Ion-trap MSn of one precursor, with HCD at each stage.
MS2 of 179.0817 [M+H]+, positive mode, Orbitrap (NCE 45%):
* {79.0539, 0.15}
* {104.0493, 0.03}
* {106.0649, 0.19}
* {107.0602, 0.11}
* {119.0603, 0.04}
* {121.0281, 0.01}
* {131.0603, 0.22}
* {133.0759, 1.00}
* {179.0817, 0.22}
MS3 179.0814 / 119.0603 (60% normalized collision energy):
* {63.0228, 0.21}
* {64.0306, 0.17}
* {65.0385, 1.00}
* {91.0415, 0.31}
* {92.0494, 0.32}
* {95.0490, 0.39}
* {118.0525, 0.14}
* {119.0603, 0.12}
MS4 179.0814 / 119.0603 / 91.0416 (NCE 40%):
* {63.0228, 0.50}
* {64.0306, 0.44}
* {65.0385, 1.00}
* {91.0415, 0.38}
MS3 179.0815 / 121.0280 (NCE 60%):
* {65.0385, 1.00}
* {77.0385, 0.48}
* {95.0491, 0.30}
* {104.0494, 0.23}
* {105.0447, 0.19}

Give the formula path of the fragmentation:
C9H11N2O2+, minus C2H4O2 gives C7H7N2+, minus CH2N gives C6H5N+
C9H11N2O2+, minus C2H6N2 gives C7H5O2+
{"formula": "C9H10N2O2", "smiles": "O=C(O)C1CCc2ncncc2C1", "name": "5,6,7,8-tetrahydroquinazoline-6-carboxylic acid"}
